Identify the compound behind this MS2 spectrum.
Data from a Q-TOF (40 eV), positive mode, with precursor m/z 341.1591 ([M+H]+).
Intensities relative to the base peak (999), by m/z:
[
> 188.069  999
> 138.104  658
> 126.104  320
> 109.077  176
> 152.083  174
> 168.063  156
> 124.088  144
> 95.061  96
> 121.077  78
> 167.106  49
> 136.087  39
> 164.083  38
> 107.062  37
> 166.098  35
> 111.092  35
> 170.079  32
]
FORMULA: C16H19F3N4O
GROUPS: amide; aniline nitrogen; benzene ring; pyrazole; trifluoromethyl
NAME: 2-{[2-methyl-5-(trifluoromethyl)phenyl]amino}-N-(1,3,5-trimethyl-1H-pyrazol-4-yl)acetamide
SMILES: Cc1ccc(C(F)(F)F)cc1NCC(=O)Nc1c(C)nn(C)c1C
